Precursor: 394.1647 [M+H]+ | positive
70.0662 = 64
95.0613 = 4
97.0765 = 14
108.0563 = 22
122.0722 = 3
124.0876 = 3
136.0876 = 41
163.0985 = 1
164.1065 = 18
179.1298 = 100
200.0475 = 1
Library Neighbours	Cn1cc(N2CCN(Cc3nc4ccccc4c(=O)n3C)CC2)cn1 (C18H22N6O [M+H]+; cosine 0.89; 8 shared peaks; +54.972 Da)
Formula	C18H24ClN5O3
Groups	amide; methoxy; tertiary amine; benzene ring; piperazine; pyrazole; aryl chloride
Smiles	COc1cc(NC(=O)CN2CCN(c3cnn(C)c3)CC2)c(OC)cc1Cl
Instrument	Bruker timsTOF Pro 2
Collision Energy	40 eV
Ccs	203.6
